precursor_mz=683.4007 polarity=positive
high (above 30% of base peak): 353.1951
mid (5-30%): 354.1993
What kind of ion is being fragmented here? [2M+Na]+. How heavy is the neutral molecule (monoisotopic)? 330.2056. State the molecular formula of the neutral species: C18H26N4O2. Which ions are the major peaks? 353.1951 C18H26N4NaO2+. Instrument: Bruker timsTOF Pro 2. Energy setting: 40 eV. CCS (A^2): 256.9.
